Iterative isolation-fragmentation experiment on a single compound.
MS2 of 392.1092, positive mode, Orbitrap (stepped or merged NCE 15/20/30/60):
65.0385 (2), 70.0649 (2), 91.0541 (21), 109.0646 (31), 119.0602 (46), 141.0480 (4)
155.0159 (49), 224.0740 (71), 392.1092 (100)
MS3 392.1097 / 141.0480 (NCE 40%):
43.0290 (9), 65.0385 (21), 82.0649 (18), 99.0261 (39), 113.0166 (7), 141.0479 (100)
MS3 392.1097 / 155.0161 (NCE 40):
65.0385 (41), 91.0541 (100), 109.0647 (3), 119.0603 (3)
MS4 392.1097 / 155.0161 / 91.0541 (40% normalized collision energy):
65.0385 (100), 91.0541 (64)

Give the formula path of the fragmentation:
C18H22N3O3S2+, minus C12H13NO3S gives C6H9N2S+
C18H22N3O3S2+, minus C11H15N3OS gives C7H7O2S+, minus O2S gives C7H7+
Precursor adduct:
[M+H]+
Empirical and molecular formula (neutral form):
C18H21N3O3S2
Structure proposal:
Cc1ccc(S(=O)(=O)N2CCCC2C(=O)Nc2nc3c(s2)CCC3)cc1
